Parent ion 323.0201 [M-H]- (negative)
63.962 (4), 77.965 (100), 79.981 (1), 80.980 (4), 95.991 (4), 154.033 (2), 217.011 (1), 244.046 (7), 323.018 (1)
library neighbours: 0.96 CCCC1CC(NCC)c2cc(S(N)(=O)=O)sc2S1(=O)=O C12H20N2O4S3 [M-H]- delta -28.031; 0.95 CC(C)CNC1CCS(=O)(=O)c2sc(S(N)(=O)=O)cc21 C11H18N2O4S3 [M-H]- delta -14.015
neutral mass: 324.0272
formula: C10H16N2O4S3
class: Thiophenes / 2,3,5-trisubstituted thiophenes
name: dorzolamide
smiles: CCNC1CC(C)S(=O)(=O)c2sc(S(N)(=O)=O)cc21
instrument: Orbitrap ID-X
collision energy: NCE 45
